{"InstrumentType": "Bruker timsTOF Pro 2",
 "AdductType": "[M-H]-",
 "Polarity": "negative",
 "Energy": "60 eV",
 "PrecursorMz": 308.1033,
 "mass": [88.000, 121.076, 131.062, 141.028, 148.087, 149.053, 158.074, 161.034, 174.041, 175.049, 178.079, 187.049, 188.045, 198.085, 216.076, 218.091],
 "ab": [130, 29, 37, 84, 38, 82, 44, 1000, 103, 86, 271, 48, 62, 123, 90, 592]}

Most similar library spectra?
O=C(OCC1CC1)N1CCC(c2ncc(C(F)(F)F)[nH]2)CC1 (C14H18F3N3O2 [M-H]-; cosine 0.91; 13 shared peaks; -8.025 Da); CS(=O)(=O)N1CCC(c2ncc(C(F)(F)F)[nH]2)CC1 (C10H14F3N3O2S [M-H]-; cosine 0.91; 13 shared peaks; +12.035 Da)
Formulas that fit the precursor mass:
C12H15F4N3O2 (+1.7 ppm), C17H15N3O3 (-2.5 ppm), C12H18F3N3OS (-5.5 ppm), C15H20NO4P (-7.8 ppm); 39 CHNOPSFCl formulas within 10 ppm
Determine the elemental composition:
C12H15F4N3O2
Write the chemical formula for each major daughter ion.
218.091 C9H11F3N3-; 178.079 C9H9FN3-; 161.034 C6H4F3N2-
What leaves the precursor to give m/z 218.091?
C3H3FO2
Annotation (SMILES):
O=C(OCCF)N1CCC(c2ncc(C(F)(F)F)[nH]2)CC1
Can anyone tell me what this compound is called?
2-fluoroethyl 4-[5-(trifluoromethyl)-1H-imidazol-2-yl]piperidine-1-carboxylate
